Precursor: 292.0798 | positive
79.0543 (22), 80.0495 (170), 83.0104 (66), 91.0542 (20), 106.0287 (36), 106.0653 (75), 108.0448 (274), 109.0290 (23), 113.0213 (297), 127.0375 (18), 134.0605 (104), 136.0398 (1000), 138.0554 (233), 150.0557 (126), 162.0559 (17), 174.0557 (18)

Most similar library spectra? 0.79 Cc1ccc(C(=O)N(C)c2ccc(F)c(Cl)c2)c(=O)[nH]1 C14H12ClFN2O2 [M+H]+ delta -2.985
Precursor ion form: [M+H]+
Identify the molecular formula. C12H12F3NO4
Proposed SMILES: O=C(CCOCC(F)(F)F)Nc1ccc2c(c1)OCO2
Instrument: Bruker timsTOF Pro 2
Collision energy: 40 eV
CCS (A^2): 158.1
